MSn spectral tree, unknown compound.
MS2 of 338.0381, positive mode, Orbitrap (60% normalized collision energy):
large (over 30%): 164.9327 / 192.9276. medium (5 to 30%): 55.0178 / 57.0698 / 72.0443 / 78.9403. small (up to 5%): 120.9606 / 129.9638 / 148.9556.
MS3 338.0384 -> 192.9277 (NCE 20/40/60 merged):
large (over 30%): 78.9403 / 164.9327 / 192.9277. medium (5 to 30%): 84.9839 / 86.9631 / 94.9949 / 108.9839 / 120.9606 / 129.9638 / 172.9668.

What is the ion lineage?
C13H18Cl2NO3S+ -(C7H15NO2)-> C6H3Cl2OS+
Question: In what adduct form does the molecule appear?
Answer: [M+H]+
Question: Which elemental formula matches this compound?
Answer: C13H17Cl2NO3S
Question: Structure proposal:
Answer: N(C(=O)CCS(=O)(=O)c1cc(Cl)ccc1Cl)C(C)(C)C
